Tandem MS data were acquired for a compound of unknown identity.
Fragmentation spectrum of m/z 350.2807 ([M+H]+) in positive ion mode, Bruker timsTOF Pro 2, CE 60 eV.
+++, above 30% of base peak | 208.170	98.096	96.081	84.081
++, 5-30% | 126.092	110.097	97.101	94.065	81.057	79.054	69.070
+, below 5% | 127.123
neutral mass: 349.2729
fragments: 208.170 C13H22NO+, 110.097 C7H12N+, 98.096 C6H12N+, 97.101 C7H13+, 96.081 C6H10N+, 94.065 C6H8N+, 84.081 C5H10N+, 69.070 C5H9+
formula: C20H35N3O2
rdbe: 5
groups: amide; secondary amine; pyrrolidine
smiles: CC1CN(C(=O)CC2CCCCC2)CC1CNCC(=O)NCC1CC1
